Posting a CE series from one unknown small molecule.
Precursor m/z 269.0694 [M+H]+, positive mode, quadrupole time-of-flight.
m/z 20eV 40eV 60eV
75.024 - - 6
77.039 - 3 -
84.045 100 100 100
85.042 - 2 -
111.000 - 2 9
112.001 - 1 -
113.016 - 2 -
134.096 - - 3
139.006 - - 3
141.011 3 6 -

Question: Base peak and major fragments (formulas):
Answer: 84.045 C4H6NO+
Question: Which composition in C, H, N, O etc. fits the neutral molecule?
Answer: C12H13ClN2O3
Question: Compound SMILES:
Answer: O=C1CC(NC(=O)COc2ccc(Cl)cc2)CN1
